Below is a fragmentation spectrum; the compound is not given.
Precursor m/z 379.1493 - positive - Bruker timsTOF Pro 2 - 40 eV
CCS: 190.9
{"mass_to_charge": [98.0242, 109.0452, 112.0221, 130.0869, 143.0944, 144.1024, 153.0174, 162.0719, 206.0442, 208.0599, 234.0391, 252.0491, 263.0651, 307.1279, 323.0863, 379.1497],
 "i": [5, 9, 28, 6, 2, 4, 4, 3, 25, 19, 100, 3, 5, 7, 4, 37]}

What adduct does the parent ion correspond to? [M+H]+. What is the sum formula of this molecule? C19H23FN2O3S. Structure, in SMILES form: Cc1nc(Cc2ccc(F)cc2)sc1C(=O)N(CCC(=O)O)CC(C)C.
